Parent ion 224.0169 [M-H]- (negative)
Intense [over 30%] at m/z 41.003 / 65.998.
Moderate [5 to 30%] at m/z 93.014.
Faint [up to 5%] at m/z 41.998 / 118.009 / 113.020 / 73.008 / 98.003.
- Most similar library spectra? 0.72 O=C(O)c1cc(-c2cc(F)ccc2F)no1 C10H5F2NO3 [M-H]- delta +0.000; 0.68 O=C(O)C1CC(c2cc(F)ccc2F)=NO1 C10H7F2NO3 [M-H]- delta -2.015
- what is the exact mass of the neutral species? 225.0237
- What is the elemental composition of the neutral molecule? C10H5F2NO3
- Candidate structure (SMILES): O=C(O)c1cc(-c2c(F)cccc2F)no1
- Which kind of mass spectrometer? Orbitrap ID-X
- Collision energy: NCE 60
